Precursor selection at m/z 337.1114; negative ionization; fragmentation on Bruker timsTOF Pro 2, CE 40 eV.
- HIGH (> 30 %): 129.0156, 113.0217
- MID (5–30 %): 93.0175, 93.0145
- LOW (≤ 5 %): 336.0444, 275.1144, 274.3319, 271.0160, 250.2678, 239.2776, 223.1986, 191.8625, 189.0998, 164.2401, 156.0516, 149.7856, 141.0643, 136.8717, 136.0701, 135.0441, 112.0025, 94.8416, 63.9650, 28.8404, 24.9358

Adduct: [M-H]-
Formula: C15H16F2N4O3
Smiles: COc1c(F)ccc(F)c1C(=O)NCC1CCOC1c1ncn[nH]1
